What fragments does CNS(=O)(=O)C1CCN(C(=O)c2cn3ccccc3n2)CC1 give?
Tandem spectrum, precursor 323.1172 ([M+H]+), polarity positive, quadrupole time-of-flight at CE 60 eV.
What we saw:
90.034/503; 117.045/999; 145.040/901
